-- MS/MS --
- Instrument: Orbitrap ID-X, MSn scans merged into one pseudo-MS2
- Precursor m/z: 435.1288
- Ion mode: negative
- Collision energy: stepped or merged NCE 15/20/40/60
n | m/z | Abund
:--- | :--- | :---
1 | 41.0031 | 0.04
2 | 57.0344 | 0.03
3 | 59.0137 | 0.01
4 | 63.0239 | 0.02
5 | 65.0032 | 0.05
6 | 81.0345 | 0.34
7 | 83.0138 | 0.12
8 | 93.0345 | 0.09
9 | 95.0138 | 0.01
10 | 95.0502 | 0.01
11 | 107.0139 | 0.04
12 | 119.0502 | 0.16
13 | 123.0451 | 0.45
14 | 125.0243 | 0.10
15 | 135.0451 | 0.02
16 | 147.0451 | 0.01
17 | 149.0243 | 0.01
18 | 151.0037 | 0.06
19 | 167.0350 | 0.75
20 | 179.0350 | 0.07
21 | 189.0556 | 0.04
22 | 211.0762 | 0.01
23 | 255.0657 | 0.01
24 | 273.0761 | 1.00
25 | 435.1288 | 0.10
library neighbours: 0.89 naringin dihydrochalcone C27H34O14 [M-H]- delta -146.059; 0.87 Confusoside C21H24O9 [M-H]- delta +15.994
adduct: [M-H]-
formula: C21H24O10
neutral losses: C6H10O5 (an anhydrohexose) to 273.0761
np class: Shikimates and Phenylpropanoids / Flavonoids
smiles: c1(O)ccc(CCC(=O)c2c(O)cc(O)cc2OC2OC(CO)C(O)C(O)C2O)cc1
name: Phlorizin
reported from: Malus pumila, Malus domestica, Punica granatum and 11 more
